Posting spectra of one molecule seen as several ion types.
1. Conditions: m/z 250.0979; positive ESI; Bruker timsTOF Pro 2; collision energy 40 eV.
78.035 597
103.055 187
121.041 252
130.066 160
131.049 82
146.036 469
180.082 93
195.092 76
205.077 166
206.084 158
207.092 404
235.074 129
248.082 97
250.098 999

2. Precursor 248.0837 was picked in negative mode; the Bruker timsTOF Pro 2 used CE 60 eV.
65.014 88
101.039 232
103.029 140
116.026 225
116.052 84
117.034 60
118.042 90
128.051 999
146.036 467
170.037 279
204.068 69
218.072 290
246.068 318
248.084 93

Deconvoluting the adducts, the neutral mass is 249.0906 from 250.0979 as [M+H]+; 249.0910 from 248.0837 as [M-H]-.
Formula	C15H11N3O
Fragments	from the [M-H]- precursor, 170.037 C9H4N3O-; 146.036 C7H4N3O-; 118.042 C6H4N3-; 116.026 C6H2N3-; 101.039 C8H5-
Smiles	O=c1[nH]c(C=Cc2ccccc2)nc2cnccc12
Name	2-(2-phenylethenyl)-3H,4H-pyrido[3,4-d]pyrimidin-4-one
